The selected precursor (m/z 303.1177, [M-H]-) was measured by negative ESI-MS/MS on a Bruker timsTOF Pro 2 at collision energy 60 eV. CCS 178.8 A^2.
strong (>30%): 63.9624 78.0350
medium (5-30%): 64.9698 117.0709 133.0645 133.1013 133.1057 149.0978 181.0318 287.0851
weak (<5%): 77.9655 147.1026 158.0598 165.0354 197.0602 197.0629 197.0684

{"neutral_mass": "304.1245", "formula": "C16H20N2O2S", "fragments": "117.0709 C9H9-; 78.0350 C5H4N-; 63.9624 O2S-", "smiles": "CC(C)(C)c1ccc(S(=O)(=O)NCc2ccncc2)cc1"}
